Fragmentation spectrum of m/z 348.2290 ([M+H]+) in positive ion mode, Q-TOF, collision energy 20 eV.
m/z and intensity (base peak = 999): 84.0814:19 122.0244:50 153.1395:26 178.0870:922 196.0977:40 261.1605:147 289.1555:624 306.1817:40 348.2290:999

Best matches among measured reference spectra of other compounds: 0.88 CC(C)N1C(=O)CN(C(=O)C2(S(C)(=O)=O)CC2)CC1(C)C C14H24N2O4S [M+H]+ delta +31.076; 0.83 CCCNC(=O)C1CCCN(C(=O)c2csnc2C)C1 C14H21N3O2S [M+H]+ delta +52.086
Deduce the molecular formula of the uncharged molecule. C19H29N3O3
Give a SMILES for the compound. CC1(C)CN(C(=O)c2cccn(CC(C)C)c2=O)CC(=O)N1C(C)C
